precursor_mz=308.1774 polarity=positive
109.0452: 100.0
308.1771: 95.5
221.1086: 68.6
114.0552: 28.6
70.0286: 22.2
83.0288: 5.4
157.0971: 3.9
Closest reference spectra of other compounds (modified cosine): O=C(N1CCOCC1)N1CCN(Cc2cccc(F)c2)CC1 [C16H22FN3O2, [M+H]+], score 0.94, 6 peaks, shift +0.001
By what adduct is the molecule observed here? [M+H]+
Which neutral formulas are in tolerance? C17H26NO2P (0.0 ppm), C16H22FN3O2 (+1.7 ppm), C14H27FNO3P (-3.7 ppm); 15 CHNOPSFCl formulas within 10 ppm
From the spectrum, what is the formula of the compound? C16H22FN3O2
Which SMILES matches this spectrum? O=C(N1CCOCC1)N1CCN(Cc2ccccc2F)CC1
Which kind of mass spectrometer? Bruker timsTOF Pro 2
Which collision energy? stepped 20/40/60 eV
Collision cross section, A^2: 169.9
